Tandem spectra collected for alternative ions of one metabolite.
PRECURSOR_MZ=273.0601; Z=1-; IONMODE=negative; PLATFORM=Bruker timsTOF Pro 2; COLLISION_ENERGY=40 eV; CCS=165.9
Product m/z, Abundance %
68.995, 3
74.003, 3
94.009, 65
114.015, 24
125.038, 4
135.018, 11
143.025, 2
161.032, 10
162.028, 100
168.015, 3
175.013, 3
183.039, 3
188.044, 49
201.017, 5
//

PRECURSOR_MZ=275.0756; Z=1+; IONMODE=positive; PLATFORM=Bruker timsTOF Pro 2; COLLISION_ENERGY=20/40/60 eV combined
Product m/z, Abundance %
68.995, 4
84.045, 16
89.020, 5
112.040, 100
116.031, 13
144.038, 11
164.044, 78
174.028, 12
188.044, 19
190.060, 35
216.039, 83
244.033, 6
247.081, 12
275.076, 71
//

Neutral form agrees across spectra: 274.0674 from 273.0601 as [M-H]-; 274.0683 from 275.0756 as [M+H]+.
formula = C10H9F3N4O2
fragments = from the [M-H]- precursor, 188.044 C7H5F3N3-, 162.028 C5H3F3N3-, 161.032 C6H4F3N2-, 114.015 C5H2F2N-, 68.995 CF3-
smiles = CN1C(=O)CC(Nc2ccc(C(F)(F)F)nn2)C1=O
name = 1-methyl-3-{[6-(trifluoromethyl)pyridazin-3-yl]amino}pyrrolidine-2,5-dione
